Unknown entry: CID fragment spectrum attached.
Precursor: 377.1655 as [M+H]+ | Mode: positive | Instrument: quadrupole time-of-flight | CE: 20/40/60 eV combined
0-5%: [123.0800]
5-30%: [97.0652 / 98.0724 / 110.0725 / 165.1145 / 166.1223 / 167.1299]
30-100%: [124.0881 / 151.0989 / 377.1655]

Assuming [M+H]+, subtracting the adduct gives 377.1655 - 1.0073 = 376.1582 Da for the neutral.
Of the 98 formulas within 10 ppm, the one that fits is C18H24N4O3S (+3.5 ppm, RDBE 9).
Fragments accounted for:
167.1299 C8H15N4+, loss of C10H10O3S
165.1145 C8H13N4+, loss of C10H12O3S
151.0989 C7H11N4+, loss of C11H14O3S
124.0881 C6H10N3+, loss of C12H15NO3S
110.0725 C5H8N3+, loss of C13H17NO3S
Product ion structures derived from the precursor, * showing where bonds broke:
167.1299 *N1CCN(c2cc(C)[nH]n2)CC1
165.1145 *N1CCN(c2cc(C)[nH]n2)CC1
151.0989 *c1cc(N2CCN(*)CC2)n[nH]1
So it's Cc1cc(N2CCN(S(=O)(=O)c3cccc4c3OC(C)(C)C4)CC2)n[nH]1, which fits C18H24N4O3S.
